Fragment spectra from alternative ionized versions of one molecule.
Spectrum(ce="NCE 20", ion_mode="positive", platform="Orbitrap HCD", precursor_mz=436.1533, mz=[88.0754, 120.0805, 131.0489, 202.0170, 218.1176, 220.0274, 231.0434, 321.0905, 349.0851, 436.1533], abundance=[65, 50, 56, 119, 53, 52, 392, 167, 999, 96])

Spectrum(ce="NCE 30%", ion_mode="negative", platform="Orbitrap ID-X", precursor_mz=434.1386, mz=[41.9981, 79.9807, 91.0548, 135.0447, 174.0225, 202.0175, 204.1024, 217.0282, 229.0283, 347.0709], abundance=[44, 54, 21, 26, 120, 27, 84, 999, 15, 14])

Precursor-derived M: 435.1460 from 436.1533 as [M+H]+; 435.1459 from 434.1386 as [M-H]-.
- Based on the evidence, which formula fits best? C20H25N3O6S
- Fragmentation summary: from the [M+H]+ precursor, 349.0851 C16H17N2O5S+; 321.0905 C15H17N2O4S+; 231.0434 C8H11N2O4S+; 202.0170 C7H8NO4S+; 88.0754 C4H10NO+
- SMILES: Cc1oc(C)c(S(N)(=O)=O)c1C(=O)NCC(C(=O)N1CCOCC1)c1ccccc1
